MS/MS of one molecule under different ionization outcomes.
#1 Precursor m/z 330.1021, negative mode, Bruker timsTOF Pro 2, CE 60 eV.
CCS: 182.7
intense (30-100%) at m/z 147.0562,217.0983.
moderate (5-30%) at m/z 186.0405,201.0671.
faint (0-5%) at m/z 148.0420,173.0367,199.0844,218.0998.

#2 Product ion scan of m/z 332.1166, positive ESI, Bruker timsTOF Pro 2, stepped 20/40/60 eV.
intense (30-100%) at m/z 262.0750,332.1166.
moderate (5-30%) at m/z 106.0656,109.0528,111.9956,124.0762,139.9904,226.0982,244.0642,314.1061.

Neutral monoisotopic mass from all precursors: 331.1094 from 330.1021 as [M-H]-, 331.1093 from 332.1166 as [M+H]+.
Neutral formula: C17H18ClN3O2. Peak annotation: from the [M-H]- precursor, 217.0983 C12H13N2O2-; 201.0671 C11H9N2O2-; 147.0562 C8H7N2O-. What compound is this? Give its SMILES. Cc1ccc(NC(=O)C(C)C)cc1NC(=O)c1ccncc1Cl.
